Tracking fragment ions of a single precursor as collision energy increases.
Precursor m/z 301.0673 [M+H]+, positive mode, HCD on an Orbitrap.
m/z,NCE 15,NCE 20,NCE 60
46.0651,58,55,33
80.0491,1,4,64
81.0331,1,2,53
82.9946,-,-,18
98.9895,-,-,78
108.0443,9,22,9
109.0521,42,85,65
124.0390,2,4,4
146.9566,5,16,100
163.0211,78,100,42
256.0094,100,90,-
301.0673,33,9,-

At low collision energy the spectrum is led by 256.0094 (C10H10NO3S2+); at high energy, 146.9566 (C4H3O2S2+) takes over.
Give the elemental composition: C12H16N2O3S2. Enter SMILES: CN(C)C(CNS(=O)(=O)c1cccs1)c1ccco1.
